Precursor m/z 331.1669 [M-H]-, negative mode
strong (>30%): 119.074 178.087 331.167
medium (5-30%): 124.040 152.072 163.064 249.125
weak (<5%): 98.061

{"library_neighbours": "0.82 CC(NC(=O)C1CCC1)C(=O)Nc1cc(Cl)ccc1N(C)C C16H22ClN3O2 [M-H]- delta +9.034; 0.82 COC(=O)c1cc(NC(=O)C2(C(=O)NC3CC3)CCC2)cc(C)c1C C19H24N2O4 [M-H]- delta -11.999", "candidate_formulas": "C18H24N2O4 (+1.7 ppm), C16H26F2N2OS (+2.4 ppm), C15H28ClF3O2 (+3.6 ppm), C14H28F3O3P (+4.1 ppm), C15H28N2O4S (-8.4 ppm); 35 CHNOPSFCl formulas within 10 ppm", "formula": "C18H24N2O4", "precursor_ion": "C18H23N2O4-", "fragments": "249.125 C13H17N2O3-, 178.087 C10H12NO2-, 163.064 C9H9NO2-, 152.072 C8H10NO2-, 119.074 C8H9N-", "smiles": "C(=O)(Nc1cc(C)c(C)c(C(=O)OC)c1)C(C)NC(=O)C1CCC1", "instrument": "Bruker timsTOF Pro 2", "collision_energy": "stepped 20/40/60 eV", "ccs": "193.2"}
